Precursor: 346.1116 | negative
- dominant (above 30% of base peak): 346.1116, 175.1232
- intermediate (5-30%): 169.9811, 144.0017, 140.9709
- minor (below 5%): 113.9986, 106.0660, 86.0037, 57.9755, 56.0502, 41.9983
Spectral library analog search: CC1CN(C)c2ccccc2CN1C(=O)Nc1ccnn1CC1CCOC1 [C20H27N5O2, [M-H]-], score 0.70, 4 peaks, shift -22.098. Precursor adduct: [M-H]-. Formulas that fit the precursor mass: C13H28Cl2NO3P (+1.4 ppm), C11H15F6N5O (+2.3 ppm), C17H19FN3O2P (-2.9 ppm), C18H19ClFN3O (-3.4 ppm); 37 CHNOPSFCl formulas within 5 ppm. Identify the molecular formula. C18H19ClFN3O. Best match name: N-(3-chloro-4-fluorophenyl)-4-(2-methylphenyl)-1-piperazinecarboxamide. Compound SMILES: Cc1ccccc1N1CCN(C(=O)Nc2ccc(F)c(Cl)c2)CC1. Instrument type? Orbitrap ID-X, MSn scans merged into one pseudo-MS2. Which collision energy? NCE 20/40/45/60 merged.
